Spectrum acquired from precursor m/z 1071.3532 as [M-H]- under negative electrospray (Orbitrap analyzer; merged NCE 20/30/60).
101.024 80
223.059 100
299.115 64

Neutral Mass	1072.3635
Formula	C48H64O27
Rdbe	17
Class	Lipids and lipid-like molecules > Saccharolipids
Np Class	Terpenoids / Monoterpenoids / Secoiridoid monoterpenoids
Smiles	CC=C1C(OC2OC(CO)C(O)C(O)C2O)OC=C(C(=O)OC)C1CC(=O)OCC1OC(OCCc2ccc(O)cc2)C(OC(=O)CC2C(C(=O)OC)=COC(OC3OC(CO)C(O)C(O)C3O)C2=CC)C(O)C1O
Name	Oleonuezhenide
Main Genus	Ligustrum
